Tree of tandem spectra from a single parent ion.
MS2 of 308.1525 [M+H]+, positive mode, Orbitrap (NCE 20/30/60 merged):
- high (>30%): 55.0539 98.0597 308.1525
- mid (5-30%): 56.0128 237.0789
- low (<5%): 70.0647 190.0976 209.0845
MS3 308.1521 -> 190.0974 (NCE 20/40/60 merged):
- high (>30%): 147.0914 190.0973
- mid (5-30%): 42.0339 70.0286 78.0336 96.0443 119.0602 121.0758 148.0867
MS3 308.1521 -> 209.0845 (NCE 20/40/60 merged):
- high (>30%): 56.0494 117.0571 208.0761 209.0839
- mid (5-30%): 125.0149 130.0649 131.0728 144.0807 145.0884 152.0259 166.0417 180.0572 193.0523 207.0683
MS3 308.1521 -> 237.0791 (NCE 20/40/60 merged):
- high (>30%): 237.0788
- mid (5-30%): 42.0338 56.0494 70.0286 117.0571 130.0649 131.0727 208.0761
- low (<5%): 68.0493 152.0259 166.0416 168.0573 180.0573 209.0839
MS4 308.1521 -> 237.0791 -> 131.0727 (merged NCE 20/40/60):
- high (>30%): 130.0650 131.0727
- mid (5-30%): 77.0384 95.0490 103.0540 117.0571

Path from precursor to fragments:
C16H23ClN3O+ -(C6H11Cl)-> C10H12N3O+
C16H23ClN3O+ -(C5H9NO)-> C11H14ClN2+
C16H23ClN3O+ -(C4H9N)-> C12H14ClN2O+ -(C3H5ClNO)-> C9H9N+
Formula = C16H22ClN3O
Smiles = Cc1ccc(Cl)cc1N1CCN(C(=O)N2CCCC2)CC1
